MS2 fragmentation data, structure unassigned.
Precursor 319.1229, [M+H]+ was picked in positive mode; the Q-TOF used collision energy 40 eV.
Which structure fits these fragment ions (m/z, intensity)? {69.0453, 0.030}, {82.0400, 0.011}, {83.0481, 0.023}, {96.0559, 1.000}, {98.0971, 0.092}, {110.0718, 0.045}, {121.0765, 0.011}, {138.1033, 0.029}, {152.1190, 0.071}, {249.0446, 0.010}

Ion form [M+H]+; neutral M computed as 319.1229 - 1.0073 = 318.1156.
Neutral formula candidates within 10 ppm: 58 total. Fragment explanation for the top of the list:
C13H12F2N8 +1.0 ppm, 100%
C15H18N4O2S +1.8 ppm, 100%
C10H19ClN8S +4.5 ppm, 100%
C11H18N4O7 -6.1 ppm, 100%
On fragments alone C15H18N4O2S and C13H12F2N8 are a draw. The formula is C15H18N4O2S (+1.8 ppm, RDBE 9).
Given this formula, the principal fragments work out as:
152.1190 C8H14N3+, loss of C7H5NO2S
110.0718 C5H8N3+, loss of C10H11NO2S
96.0559 C4H6N3+, loss of C11H13NO2S
69.0453 C3H5N2+, loss of C12H14N2O2S
Bond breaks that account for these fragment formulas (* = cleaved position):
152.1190 *N(CCC(C)C)c1cn[nH]c1
110.0718 *CCN(*)c1cn[nH]c1
96.0559 *CN(*)c1cn[nH]c1
69.0453 *c1cn[nH]c1
Candidate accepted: C(#N)c1cccc(S(=O)(=O)N(CCC(C)C)c2cn[nH]c2)c1, C15H18N4O2S.
